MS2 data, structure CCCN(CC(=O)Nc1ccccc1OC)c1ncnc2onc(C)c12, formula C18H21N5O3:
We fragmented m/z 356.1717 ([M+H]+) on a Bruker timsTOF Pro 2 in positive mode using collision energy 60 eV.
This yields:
abundant (over 30%): 163.063 [C7H7N4O+],120.046 [C7H6NO+],107.025,121.057,149.054,162.068 [C8H8N3O+]
less abundant (5 to 30%): 136.052 [C6H6N3O+]
CCS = 189.3
